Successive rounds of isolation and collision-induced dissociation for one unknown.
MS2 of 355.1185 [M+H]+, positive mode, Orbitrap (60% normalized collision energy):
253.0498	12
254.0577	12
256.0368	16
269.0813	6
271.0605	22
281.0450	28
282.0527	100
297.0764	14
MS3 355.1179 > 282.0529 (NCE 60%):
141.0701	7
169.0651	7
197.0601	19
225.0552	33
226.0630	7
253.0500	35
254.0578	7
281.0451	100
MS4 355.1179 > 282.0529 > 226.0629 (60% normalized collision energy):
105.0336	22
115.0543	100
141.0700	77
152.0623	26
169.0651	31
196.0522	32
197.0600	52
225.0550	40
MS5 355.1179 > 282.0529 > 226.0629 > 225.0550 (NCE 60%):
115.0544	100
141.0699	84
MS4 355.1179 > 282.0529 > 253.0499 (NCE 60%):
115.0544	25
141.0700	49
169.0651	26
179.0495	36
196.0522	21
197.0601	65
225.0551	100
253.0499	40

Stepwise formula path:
C20H19O6+ -(C4H9O)-> C16H10O5+ -(C2O2)-> C14H10O3+ -(H)-> C14H9O3+
C20H19O6+ -(C4H9O)-> C16H10O5+ -(CHO)-> C15H9O4+
1. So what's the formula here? C20H18O6
2. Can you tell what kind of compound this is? Benzopyrans / 1-benzopyrans
3. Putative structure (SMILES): COc1cccc2oc3cc4c(c(O)c3c(=O)c12)C1CCCC(C)(O4)O1
4. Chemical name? Chaetoxanthone B
